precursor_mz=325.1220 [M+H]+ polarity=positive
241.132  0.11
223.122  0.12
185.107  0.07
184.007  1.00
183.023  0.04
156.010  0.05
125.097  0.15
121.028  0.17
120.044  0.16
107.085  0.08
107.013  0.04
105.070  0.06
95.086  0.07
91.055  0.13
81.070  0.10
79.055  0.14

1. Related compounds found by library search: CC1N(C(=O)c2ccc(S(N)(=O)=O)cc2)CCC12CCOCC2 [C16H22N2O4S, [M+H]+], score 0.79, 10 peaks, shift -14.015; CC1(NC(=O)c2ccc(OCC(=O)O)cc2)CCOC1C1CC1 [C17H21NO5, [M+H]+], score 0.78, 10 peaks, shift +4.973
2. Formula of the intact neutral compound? C15H20N2O4S
3. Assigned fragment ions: 184.007 C7H6NO3S+, 125.097 C8H13O+, 121.028 C7H5O2+, 120.044 C7H6NO+, 79.055 C6H7+
4. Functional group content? amide; sulfonamide; benzene ring
5. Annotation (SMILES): NS(=O)(=O)c1ccc(C(=O)NC2(C)CCOC2C2CC2)cc1
6. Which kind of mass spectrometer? Bruker timsTOF Pro 2
7. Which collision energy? 40 eV
8. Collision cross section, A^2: 180.2
